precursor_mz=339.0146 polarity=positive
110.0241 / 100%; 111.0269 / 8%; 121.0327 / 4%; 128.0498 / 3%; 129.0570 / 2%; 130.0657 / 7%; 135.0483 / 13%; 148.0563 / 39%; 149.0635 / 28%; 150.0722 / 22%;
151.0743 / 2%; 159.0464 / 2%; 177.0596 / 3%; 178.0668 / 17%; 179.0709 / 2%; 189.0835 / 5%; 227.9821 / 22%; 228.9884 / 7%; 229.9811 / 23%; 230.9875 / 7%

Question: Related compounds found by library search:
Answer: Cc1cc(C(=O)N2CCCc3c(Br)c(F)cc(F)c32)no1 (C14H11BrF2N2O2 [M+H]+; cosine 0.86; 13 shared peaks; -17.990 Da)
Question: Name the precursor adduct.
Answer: [M+H]+
Question: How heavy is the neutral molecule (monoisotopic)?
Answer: 338.0066
Question: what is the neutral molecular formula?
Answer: C14H12BrFN2O2
Question: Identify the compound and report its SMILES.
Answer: Cc1cc(C(=O)N2CCCc3cc(Br)cc(F)c32)no1
Question: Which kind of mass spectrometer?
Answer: Bruker timsTOF Pro 2
Question: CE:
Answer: 60 eV
Question: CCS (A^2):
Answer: 161.9
